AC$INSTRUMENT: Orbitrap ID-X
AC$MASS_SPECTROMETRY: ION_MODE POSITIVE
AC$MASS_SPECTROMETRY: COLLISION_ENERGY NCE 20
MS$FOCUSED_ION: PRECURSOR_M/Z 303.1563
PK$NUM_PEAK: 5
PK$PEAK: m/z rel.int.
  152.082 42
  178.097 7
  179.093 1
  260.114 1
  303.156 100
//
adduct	[M+H]+
neutral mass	302.1491
candidate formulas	C14H18N6O2 (-0.3 ppm), C9H18F4N6O (+4.0 ppm), C13H22N2O6 (+4.1 ppm), C11H19FN6O3 (-4.1 ppm); 15 CHNOPSFCl formulas within 5 ppm
formula	C14H18N6O2
fragments	178.097 C9H12N3O+, 152.082 C7H10N3O+
smiles	COc1cc(N2CCN(c3nccn(C)c3=O)CC2)ncn1
